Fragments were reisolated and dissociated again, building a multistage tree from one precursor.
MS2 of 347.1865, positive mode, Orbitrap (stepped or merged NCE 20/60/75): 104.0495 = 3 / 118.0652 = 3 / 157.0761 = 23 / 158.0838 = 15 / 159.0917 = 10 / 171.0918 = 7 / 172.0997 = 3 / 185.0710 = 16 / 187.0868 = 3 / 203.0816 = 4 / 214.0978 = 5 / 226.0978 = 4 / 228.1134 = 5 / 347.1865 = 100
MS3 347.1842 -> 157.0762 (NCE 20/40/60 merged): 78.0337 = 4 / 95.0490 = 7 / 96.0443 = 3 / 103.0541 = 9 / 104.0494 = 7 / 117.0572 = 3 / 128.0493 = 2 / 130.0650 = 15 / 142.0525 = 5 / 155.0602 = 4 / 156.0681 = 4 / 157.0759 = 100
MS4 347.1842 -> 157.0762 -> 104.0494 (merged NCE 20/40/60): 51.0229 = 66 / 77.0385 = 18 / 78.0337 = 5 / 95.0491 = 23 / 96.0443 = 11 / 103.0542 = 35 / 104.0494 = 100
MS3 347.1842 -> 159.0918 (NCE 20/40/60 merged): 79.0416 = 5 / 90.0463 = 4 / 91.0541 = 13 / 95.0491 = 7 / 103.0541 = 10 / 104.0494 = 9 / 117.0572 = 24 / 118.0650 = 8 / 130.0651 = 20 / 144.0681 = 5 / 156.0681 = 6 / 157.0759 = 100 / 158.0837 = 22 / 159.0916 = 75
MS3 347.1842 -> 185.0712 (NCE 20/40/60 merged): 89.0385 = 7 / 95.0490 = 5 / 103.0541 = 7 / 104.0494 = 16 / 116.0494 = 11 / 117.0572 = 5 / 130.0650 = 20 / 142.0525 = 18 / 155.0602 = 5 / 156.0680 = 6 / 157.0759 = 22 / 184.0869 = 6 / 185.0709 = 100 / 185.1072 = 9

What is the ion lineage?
C21H23N4O+ -(C11H14N2O)-> C10H9N2+ -(C3H3N)-> C7H6N+
C21H23N4O+ -(C11H12N2O)-> C10H11N2+
C21H23N4O+ -(C10H14N2)-> C11H9N2O+
- Precursor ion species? [M+H]+
- Formula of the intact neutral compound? C21H22N4O
- Structure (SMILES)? Cn1cc(-c2ccncc2)cc1C(=O)N1CCN(c2ccccc2)CC1
